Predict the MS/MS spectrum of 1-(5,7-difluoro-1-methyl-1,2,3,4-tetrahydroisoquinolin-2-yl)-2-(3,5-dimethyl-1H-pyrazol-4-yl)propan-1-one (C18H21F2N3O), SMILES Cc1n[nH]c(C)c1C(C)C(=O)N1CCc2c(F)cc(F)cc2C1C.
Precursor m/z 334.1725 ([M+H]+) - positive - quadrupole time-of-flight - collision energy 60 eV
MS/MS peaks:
# ProductMz,intensity
68.051,2.6
80.051,4.3
82.066,14.5
83.074,12.0
95.061,2.4
97.078,2.9
108.069,2.2
109.077,4.6
123.093,100.0
127.037,16.5
165.052,3.0
167.067,3.3
168.063,2.2
180.063,2.4
CCS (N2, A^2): 185.7
